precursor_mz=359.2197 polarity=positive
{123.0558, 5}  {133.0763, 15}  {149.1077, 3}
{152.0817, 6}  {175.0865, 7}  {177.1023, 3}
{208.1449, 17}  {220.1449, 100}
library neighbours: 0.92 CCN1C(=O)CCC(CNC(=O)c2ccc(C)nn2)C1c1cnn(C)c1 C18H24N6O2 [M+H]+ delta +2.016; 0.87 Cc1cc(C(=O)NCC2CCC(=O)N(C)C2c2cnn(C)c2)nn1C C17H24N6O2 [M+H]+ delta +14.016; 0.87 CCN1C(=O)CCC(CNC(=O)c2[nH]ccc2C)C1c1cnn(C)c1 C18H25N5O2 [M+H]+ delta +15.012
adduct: [M+H]+
candidate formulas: C18H26N6O2 (+2.0 ppm), C15H30ClF3N4 (+3.7 ppm), C10H31ClN10S (-5.1 ppm), C18H28F6 (+8.1 ppm); 41 CHNOPSFCl formulas within 10 ppm
formula: C18H26N6O2
smiles: CCN1C(=O)CCC(CNC(=O)c2cc(C)n(C)n2)C1c1cnn(C)c1
instrument: Bruker timsTOF Pro 2
collision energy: 20 eV
ccs: 192.5
